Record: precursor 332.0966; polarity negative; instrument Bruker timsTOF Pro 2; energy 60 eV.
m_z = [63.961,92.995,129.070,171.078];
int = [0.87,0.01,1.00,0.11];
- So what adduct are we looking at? [M-H]-
- Assigned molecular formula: C17H19NO4S
- Peak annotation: 129.070 C10H9-; 63.961 O2S-
- Putative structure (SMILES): Cc1oc(-c2ccccc2)c(C(=O)NC2CCS(=O)(=O)C2)c1C
